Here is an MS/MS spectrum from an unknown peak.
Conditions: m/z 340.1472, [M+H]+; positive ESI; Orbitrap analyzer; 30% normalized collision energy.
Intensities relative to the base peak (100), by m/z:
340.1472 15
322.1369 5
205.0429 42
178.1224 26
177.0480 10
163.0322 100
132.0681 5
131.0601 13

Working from [M+H]+: M = 340.1472 - 1.0073 = 339.1399 Da.
Elemental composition C19H21N3OS (-1.8 ppm, RDBE 11), picked from 25 formulas within 5 ppm.
Consistent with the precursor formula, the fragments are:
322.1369 C19H20N3S+, loss of water (H2O)
205.0429 C10H9N2OS+, loss of C9H13N
178.1224 C11H16NO+, loss of C8H6N2S
177.0480 C9H9N2S+, loss of C10H13NO
163.0322 C8H7N2S+, loss of C11H15NO
132.0681 C8H8N2+, loss of C11H14NOS
131.0601 C8H7N2+, loss of C11H15NOS
Give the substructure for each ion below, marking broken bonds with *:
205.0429 *C(=O)CSCc1nc2ccccc2[nH]1
178.1224 *CC(=O)Nc1c(C)cc(C)cc1C
177.0480 *CSCc1nc2ccccc2[nH]1
163.0322 *SCc1nc2ccccc2[nH]1
Identity: 2-[(1H-benzimidazol-2-ylmethyl)sulfanyl]-N-mesitylacetamide, C19H21N3OS, structure Cc1cc(C)c(NC(=O)CSCc2nc3ccccc3[nH]2)c(C)c1.
